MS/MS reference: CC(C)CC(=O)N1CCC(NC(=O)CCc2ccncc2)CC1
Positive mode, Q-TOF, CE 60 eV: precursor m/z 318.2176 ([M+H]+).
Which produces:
<peak_mz>77.0393 78.0347 79.0549 84.0815 93.0579 106.0659 133.0767 134.0610 151.0874</peak_mz>
<intensity>4 3 3 12 6 100 2 6 6</intensity>
